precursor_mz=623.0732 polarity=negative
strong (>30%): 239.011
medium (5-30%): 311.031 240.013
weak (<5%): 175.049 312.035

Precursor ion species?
[2M-H]-
What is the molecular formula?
C10H11F3N2O4S
Output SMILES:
CN(CCC(=O)O)S(=O)(=O)c1cccnc1C(F)(F)F
Which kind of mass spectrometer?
Bruker timsTOF Pro 2
CE:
40 eV
CCS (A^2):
219.4
